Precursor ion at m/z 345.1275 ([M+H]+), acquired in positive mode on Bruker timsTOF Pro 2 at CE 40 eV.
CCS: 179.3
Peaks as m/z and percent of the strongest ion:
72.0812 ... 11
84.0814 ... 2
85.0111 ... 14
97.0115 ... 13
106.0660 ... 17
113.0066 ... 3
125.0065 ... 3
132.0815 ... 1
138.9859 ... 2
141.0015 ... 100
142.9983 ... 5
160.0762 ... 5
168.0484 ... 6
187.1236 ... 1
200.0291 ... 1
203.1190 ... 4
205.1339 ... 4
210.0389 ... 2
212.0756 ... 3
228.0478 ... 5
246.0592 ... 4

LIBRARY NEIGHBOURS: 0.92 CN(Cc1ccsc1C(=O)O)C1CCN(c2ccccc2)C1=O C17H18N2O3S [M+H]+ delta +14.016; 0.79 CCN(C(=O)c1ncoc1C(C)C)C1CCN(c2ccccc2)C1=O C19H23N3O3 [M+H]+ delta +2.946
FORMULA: C18H20N2O3S
FRAGMENTS: 205.1339 C12H17N2O+; 168.0484 C8H10NOS+; 160.0762 C10H10NO+; 141.0015 C6H5O2S+; 106.0660 C7H8N+; 97.0115 C5H5S+; 85.0111 C4H5S+; 72.0812 C4H10N+
GROUPS: carboxylic acid; lactam; tertiary amine; benzene ring; thiophene
SMILES: CCN(Cc1ccsc1C(=O)O)C1CCN(c2ccccc2)C1=O
